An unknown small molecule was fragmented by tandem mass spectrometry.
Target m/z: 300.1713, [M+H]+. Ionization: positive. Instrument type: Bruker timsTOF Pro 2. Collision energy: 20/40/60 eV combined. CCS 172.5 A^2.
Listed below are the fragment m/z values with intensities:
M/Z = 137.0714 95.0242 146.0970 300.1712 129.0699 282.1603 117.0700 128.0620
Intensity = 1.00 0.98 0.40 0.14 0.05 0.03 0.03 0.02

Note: [M+H]+ assumed; M = 300.1713 - 1.0073 = 299.1640 Da.
Of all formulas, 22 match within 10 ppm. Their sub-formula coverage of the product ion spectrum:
C14H22FN3O3 -1.7 ppm, 98%
C17H21N3O2 +2.2 ppm, 100%
C10H18FN9O +7.3 ppm, 99%
Highest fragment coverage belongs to C17H21N3O2, which deviates by +2.2 ppm and has RDBE 9.
Fragment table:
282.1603 C17H20N3O+, loss of water (H2O)
146.0970 C10H12N+, loss of C7H10N2O2
137.0714 C7H9N2O+, loss of C10H13NO
129.0699 C10H9+, loss of C7H13N3O2
95.0242 C4H3N2O+, loss of C13H19NO
Portions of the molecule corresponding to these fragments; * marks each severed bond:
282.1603 *CC1c2ccccc2CCN1C(=O)c1cnn(CCC)c1
146.0970 *CC1c2ccccc2CCN1*
137.0714 *C(=O)c1cnn(CCC)c1
95.0242 *C(=O)c1cnn(*)c1
Result: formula C17H21N3O2, SMILES O=C(c1cnn(CCC)c1)N1CCc2ccccc2C1CO
Configuration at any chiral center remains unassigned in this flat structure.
